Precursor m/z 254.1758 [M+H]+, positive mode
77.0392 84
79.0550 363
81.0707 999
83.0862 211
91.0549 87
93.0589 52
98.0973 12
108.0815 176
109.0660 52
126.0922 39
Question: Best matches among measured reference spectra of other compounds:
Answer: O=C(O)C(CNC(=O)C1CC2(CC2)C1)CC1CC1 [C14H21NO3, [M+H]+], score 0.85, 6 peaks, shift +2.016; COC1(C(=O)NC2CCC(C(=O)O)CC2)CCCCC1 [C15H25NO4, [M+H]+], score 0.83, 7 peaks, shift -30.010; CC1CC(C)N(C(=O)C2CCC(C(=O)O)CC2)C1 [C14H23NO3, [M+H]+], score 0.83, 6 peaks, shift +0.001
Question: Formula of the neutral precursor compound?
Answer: C14H23NO3
Question: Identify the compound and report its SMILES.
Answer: O=C(O)C1CCCC(C(=O)NC2CCCCC2)C1
Question: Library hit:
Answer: 3-(cyclohexylcarbamoyl)cyclohexane-1-carboxylic acid
Question: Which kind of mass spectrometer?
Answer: Bruker timsTOF Pro 2
Question: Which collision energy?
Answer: 60 eV
Question: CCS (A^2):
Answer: 161.7
